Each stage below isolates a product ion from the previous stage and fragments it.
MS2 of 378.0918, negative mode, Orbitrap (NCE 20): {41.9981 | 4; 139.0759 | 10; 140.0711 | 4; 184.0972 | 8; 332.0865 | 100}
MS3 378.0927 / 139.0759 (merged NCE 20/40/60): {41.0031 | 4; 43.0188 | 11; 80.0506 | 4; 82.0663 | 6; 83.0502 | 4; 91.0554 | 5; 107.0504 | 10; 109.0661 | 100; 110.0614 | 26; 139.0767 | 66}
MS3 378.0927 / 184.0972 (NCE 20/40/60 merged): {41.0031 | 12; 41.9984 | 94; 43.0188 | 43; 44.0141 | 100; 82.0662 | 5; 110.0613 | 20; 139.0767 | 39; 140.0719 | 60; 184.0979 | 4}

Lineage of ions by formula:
C16H19ClF2NO5-, minus C8H8ClF2NO3 gives C8H11O2-
C16H19ClF2NO5-, minus C7H5ClF2O2 gives C9H14NO3-
Anyone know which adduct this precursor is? [M+HCOO]-. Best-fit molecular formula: C15H18ClF2NO3. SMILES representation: O=C(NC(CCO)C1CCOCC1)c1cc(F)c(F)cc1Cl.
